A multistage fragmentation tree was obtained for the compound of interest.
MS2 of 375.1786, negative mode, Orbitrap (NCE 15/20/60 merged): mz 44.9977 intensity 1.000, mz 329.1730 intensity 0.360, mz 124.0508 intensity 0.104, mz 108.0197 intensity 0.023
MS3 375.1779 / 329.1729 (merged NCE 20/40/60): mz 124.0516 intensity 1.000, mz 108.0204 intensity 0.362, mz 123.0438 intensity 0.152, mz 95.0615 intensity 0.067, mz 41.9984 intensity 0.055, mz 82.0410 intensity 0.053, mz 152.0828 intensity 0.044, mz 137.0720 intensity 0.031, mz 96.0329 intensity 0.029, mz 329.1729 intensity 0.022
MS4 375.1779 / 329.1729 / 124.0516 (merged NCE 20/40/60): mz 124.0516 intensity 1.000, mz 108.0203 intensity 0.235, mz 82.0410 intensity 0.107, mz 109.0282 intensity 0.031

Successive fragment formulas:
C17H23N6O4-, minus CH2O2 gives C16H21N6O2-, minus C11H15N3O gives C5H6N3O-
Question: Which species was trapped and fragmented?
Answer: [M+HCOO]-
Question: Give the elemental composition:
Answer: C16H22N6O2
Question: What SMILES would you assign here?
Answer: CC(=O)Nc1cnn(C2CCN(C(=O)c3c(C)nn(C)c3C)C2)c1
